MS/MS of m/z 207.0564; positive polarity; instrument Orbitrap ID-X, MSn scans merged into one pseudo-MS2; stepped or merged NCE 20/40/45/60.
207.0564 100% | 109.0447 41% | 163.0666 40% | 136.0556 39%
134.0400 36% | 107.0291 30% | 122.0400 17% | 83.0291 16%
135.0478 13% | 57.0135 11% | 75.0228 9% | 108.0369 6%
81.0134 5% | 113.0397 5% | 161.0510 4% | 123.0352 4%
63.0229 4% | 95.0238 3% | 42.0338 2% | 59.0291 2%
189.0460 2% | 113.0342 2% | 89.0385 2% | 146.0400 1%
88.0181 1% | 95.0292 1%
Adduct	[M+H]+
Formula	C10H7FN2O2
Fragments	163.0666 C9H8FN2+, 109.0447 C7H6F+, 75.0228 C6H3+
Smiles	O=C(O)c1cncn1-c1ccc(F)cc1
